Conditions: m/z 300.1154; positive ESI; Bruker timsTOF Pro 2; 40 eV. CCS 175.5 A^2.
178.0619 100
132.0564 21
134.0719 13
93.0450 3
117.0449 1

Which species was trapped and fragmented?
[M+H]+
Formula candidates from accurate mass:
C11H17F4N3S (+0.6 ppm), C16H14FN3O2 (+3.7 ppm), C9H22N3O4PS (+4.2 ppm), C11H14F5N3O (+8.1 ppm), C11H17N5O3S (+9.7 ppm); 34 CHNOPSFCl formulas within 10 ppm
Formula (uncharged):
C16H14FN3O2
Functional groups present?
ester; benzene ring; pyridine; imidazole; aryl fluoride
Molecular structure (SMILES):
CC(OC(=O)c1cnc2c(c1)ncn2C)c1ccccc1F
Assigned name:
1-(2-fluorophenyl)ethyl 3-methyl-3H-imidazo[4,5-b]pyridine-6-carboxylate
